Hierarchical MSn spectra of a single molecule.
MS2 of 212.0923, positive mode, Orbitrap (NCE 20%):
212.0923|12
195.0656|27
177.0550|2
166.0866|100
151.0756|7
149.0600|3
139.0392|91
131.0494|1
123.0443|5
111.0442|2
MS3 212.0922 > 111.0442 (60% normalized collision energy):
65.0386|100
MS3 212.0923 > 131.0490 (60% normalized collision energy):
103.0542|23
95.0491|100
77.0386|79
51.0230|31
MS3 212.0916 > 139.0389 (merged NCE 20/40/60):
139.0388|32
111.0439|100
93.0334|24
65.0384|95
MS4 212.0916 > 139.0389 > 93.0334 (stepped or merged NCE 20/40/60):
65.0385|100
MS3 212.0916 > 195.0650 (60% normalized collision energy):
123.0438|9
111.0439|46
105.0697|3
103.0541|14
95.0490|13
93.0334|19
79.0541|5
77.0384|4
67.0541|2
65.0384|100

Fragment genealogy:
C10H14NO4+ -(C4H7NO2)-> C6H7O2+
C10H14NO4+ -(CH7NO3)-> C9H7O+
C10H14NO4+ -(H3N)-> C10H11O4+
Determine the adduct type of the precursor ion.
[M+H]+
Based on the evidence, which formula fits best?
C10H13NO4
What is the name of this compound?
methyldopa
Structure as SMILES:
CC(N)(Cc1ccc(O)c(O)c1)C(=O)O
